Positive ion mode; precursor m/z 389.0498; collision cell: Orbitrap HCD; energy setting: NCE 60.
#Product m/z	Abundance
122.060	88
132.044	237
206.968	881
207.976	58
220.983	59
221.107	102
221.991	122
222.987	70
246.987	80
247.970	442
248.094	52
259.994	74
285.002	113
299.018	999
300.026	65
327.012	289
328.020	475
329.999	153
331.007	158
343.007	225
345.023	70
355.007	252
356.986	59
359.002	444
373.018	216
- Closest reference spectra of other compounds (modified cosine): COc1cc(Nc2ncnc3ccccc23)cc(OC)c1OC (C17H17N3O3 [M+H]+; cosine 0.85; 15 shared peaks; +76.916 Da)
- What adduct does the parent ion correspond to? [M+H]+
- Give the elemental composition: C18H17BrN2O3
- Which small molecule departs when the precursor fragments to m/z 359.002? C2H6
- Best-matching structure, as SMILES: COc1cc(Nc2ccnc3ccc(Br)cc23)cc(OC)c1OC
- Name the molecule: SGC-GAK-1
